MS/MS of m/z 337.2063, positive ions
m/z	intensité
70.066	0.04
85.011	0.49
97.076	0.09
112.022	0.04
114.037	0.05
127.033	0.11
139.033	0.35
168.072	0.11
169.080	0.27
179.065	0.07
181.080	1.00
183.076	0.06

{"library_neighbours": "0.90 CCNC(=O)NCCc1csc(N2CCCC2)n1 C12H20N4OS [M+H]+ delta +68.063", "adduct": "[M+H]+", "formula": "C17H28N4OS", "diagnostic_ions": "70.066 = pyrrolinium (proline/pyrrolidine immonium)", "smiles": "C1(C)CCCC(NC(=O)NCCc2csc(N3CCCC3)n2)C1", "name": "1-(3-methylcyclohexyl)-3-{2-[2-(pyrrolidin-1-yl)-1,3-thiazol-4-yl]ethyl}urea", "instrument": "Bruker timsTOF Pro 2", "collision_energy": "60 eV", "ccs": "186.4"}
